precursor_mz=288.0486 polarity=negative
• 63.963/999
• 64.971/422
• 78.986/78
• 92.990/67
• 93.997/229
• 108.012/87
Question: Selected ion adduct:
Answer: [M-H]-
Question: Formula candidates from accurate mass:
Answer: C10H15N3O3S2 (+1.4 ppm), C9H11F4NO5 (-5.0 ppm), C12H16ClNO3S (+6.7 ppm), C9H18Cl2FN3S (-8.2 ppm); 48 CHNOPSFCl formulas within 10 ppm
Question: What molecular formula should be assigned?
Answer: C10H15N3O3S2
Question: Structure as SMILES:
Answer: CNS(=O)(=O)CCNC(=O)c1csc(C2CC2)n1
Question: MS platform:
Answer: Bruker timsTOF Pro 2
Question: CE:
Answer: 60 eV
Question: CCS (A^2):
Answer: 167.3
